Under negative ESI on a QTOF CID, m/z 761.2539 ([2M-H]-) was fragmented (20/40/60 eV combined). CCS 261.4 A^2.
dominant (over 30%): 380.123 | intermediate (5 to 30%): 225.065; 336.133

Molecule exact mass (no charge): 381.1300. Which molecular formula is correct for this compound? C18H18F3N3O3. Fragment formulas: 380.123 C18H17F3N3O3-; 336.133 C17H17F3N3O-. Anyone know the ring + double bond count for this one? 10. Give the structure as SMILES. N1(C(=O)c2cnn(-c3ccccc3C)c2C(F)(F)F)CCC(C)(C(=O)O)C1.
